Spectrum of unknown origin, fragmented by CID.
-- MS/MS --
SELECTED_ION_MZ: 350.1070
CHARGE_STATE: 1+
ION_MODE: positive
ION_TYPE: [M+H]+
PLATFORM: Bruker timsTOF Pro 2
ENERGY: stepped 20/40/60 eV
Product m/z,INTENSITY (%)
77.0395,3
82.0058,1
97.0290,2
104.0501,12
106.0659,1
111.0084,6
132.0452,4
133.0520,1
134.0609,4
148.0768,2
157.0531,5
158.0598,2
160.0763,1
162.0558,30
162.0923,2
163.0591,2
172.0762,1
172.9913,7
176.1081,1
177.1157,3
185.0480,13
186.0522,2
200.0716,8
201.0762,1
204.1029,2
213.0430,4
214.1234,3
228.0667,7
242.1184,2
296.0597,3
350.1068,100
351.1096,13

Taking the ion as [M+H]+, the neutral mass is 350.1070 - 1.0073 = 349.0997 Da.
83 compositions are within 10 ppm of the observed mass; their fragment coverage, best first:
C17H19NO5S +3.8 ppm, 91%
C18H15N5OS 0.0 ppm, 90%
C12H14F3N5O4 -0.2 ppm, 90%
C15H13F2N5O3 +3.1 ppm, 90%
Equally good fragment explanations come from C17H19NO5S and C18H15N5OS. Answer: C17H19NO5S, with +3.8 ppm error and RDBE 9.
Assign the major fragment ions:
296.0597 C13H14NO5S+, loss of C4H6
228.0667 C13H10NO3+, loss of C4H10O2S
213.0430 C12H7NO3+, loss of C5H13O2S
200.0716 C12H10NO2+, loss of C5H10O3S
172.9913 C6H5O4S+, loss of C11H15NO
162.0558 C9H8NO2+, loss of C8H12O3S
134.0609 C8H8NO+, loss of C9H12O4S
132.0452 C8H6NO+, loss of C9H14O4S
104.0501 C7H6N+, loss of C10H14O5S
The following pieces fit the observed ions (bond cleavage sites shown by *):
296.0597 *c1c(OC)cccc1N(*)C(=O)c1ccc(S(C)(=O)=O)o1
172.9913 *C(=O)c1ccc(S(C)(=O)=O)o1
In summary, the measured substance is COc1cccc2c1CCCCN2C(=O)c1ccc(S(C)(=O)=O)o1, of composition C17H19NO5S.
